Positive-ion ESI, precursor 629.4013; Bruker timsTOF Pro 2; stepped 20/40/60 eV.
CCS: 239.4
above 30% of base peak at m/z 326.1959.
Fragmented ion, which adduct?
[2M+Na]+
Neutral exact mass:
303.2059
Which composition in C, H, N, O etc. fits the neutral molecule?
C16H25N5O
Can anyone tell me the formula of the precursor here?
C32H50N10NaO2+
